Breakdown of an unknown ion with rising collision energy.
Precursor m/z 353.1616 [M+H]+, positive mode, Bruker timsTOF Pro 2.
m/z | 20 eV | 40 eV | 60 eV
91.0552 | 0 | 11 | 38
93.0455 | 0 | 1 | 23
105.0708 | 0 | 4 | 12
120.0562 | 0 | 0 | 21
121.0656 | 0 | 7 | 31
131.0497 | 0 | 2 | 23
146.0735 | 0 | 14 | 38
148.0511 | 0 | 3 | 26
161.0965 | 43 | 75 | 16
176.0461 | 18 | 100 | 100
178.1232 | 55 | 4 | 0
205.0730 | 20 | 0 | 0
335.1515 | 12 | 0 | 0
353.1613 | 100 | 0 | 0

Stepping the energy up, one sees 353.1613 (C19H21N4O3+) lose its lead to 176.0461 (C8H6N3O2+).
{"formula": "C19H20N4O3", "name": "5-[2-(2-methoxyphenyl)pyrrolidine-1-carbonyl]-1-methyl-1H-pyrazolo[3,4-b]pyridin-4-ol", "smiles": "COc1ccccc1C1CCCN1C(=O)c1cnc2c(cnn2C)c1O"}
